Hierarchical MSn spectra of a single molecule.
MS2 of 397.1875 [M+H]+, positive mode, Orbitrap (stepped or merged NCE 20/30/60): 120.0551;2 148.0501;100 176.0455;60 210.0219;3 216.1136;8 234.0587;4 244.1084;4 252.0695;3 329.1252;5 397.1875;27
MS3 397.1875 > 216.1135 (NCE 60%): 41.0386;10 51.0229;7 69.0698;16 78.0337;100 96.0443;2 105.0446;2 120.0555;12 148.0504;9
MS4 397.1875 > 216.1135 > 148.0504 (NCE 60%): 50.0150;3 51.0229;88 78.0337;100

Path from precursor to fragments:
C21H25N4O4+ -(C9H11NO3)-> C12H14N3O+ -(C5H8)-> C7H6N3O+
FORMULA	C21H24N4O4
NAME	2-{3-CYCLOPENTYL-2-OXO-1H,2H,3H-IMIDAZO[4,5-B]PYRIDIN-1-YL}-N-(2,5-DIMETHOXYPHENYL)ACETAMIDE
SMILES	COc1ccc(OC)c(NC(=O)Cn2c(=O)n(C3CCCC3)c3ncccc32)c1
